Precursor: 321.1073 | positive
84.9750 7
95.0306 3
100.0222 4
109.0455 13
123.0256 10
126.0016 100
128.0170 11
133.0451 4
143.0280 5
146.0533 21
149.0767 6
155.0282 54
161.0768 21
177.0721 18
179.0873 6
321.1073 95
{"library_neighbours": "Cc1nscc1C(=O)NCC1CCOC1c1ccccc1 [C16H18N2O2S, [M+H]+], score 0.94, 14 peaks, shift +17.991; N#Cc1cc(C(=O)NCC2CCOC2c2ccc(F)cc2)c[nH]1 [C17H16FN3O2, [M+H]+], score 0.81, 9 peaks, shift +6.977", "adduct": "[M+H]+", "formula": "C16H17FN2O2S", "precursor_ion": "C16H18FN2O2S+", "groups": "amide, benzene ring, aryl fluoride", "smiles": "Cc1nscc1C(=O)NCC1CCOC1c1ccc(F)cc1", "instrument": "Bruker timsTOF Pro 2", "collision_energy": "stepped 20/40/60 eV", "ccs": "172.3"}
